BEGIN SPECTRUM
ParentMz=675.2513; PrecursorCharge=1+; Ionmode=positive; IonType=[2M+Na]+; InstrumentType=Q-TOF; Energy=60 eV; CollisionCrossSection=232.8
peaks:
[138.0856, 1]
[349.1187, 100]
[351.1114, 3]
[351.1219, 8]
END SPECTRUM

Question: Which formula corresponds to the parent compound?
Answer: C15H22N2O4S
